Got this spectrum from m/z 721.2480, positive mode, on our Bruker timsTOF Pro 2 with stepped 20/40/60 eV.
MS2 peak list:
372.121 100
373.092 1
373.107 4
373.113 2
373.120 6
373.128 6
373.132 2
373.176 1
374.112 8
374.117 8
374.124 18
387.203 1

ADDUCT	[2M+Na]+
FORMULA	C16H20ClN5O2
RDBE	9
